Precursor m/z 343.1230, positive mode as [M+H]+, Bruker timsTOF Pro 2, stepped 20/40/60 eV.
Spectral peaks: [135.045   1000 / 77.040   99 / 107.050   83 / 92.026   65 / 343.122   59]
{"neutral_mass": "342.1150", "precursor_ion": "C17H19N4O2S+", "fragments": "135.045 C8H7O2+, 107.050 C7H7O+, 77.040 C6H5+", "diagnostic_ions": "135.045 = methylenedioxybenzyl or methoxybenzoyl; 77.040 = phenyl", "formula": "C17H18N4O2S", "rdbe": "11", "smiles": "C1CN(c2snc(C)c2C#N)CCN1C(=O)c1ccc(OC)cc1"}
